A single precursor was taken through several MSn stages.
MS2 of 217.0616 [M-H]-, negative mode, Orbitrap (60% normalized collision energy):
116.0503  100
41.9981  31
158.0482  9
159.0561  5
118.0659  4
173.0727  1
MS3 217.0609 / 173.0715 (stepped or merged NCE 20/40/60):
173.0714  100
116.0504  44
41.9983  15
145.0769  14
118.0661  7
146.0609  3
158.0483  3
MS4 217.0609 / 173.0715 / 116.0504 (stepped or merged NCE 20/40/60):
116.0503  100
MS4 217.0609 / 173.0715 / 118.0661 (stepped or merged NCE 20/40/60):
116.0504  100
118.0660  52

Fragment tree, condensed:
C11H9N2O3-, minus CO2 gives C10H9N2O-, minus C2H3NO gives C8H6N-
C11H9N2O3-, minus CO2 gives C10H9N2O-, minus C2HNO gives C8H8N-
- MolecularFormula: C11H10N2O3
- Structure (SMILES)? Cc1cccc2c(=O)n(CC(=O)O)cnc12
